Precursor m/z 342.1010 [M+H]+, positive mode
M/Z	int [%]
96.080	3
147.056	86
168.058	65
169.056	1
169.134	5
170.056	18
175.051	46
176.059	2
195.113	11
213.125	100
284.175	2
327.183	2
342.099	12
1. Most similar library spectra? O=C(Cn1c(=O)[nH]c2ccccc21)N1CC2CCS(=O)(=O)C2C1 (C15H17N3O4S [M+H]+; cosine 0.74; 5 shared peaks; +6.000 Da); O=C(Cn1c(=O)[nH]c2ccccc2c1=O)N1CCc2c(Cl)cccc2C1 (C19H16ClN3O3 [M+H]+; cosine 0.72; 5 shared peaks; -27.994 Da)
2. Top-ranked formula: C18H16ClN3O2
3. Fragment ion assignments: 175.051 C9H7N2O2+, 168.058 C9H11ClN+, 147.056 C8H7N2O+
4. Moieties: amide; benzene ring; imidazole; aryl chloride
5. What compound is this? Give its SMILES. O=C(Cn1c(=O)[nH]c2ccccc21)N1CCc2ccc(Cl)cc2C1
6. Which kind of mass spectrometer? Bruker timsTOF Pro 2
7. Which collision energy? 20 eV
8. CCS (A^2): 181.6
